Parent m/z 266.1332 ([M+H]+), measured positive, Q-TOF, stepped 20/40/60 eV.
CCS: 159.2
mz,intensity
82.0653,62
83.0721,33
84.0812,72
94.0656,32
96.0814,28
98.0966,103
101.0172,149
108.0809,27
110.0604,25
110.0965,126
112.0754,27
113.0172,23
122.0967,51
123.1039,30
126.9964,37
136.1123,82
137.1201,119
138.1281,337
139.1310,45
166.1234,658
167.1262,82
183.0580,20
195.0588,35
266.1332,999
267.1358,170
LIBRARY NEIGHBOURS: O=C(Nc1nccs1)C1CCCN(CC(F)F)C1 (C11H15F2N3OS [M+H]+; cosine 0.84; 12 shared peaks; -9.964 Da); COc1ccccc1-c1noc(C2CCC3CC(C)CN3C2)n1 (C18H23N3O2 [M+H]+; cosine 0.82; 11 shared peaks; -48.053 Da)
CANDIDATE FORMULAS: C10H17F6N (-2.2 ppm), C13H19N3OS (+3.9 ppm), C15H17F2NO (-7.2 ppm); 15 CHNOPSFCl formulas within 10 ppm
FORMULA: C13H19N3OS
FRAGMENTS: 166.1234 C10H16NO+; 138.1281 C9H16N+; 101.0172 C3H5N2S+
SMILES: C=C(C)CN1CCCC(C(=O)Nc2nccs2)C1
